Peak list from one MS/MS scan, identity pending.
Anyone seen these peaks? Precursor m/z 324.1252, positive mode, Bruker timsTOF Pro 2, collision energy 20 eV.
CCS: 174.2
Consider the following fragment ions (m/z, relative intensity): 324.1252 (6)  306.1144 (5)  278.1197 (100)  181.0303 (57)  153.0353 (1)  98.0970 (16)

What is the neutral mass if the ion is [M+H]+? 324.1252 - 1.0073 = 323.1179 Da.
Mass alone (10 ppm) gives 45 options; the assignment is C16H18FNO5, error +3.2 ppm, RDBE 8.
So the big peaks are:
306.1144 C16H17FNO4+, loss of water (H2O)
278.1197 C15H17FNO3+, loss of formic acid (or H2O + CO) (CH2O2)
181.0303 C9H6FO3+, loss of C7H13NO2
98.0970 C6H12N+, loss of C10H7FO5
Suggested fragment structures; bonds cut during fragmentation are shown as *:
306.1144 *C(=O)C1C(C)CCCN1C(=O)c1cc(F)cc(C(=O)OC)c1
278.1197 *C1C(C)CCCN1C(=O)c1cc(F)cc(C(=O)OC)c1
181.0303 *C(=O)c1cc(F)cc(C(=O)OC)c1
98.0970 *C1C(C)CCCN1*
Note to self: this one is Fc1cc(C(=O)OC)cc(C(=O)N2CCCC(C)C2C(=O)O)c1, C16H18FNO5.
